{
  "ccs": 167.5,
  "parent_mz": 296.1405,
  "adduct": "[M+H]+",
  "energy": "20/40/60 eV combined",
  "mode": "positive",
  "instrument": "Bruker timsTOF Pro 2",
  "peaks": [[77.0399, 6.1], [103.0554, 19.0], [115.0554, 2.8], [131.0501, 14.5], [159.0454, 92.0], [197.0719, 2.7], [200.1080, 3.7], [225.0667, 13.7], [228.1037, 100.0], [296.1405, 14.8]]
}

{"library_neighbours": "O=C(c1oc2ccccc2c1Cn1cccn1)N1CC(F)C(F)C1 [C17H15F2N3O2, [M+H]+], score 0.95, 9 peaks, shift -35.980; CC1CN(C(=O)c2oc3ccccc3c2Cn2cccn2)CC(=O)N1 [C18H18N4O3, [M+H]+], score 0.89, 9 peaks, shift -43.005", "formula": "C17H17N3O2", "fragments": "228.1037 C14H14NO2+; 225.0667 C13H9N2O2+; 200.1080 C13H14NO+; 159.0454 C10H7O2+; 131.0501 C9H7O+; 103.0554 C8H7+; 77.0399 C6H5+", "rdbe": "11", "smiles": "c1cccc2c(Cn3cccn3)c(C(=O)N3CCCC3)oc12"}
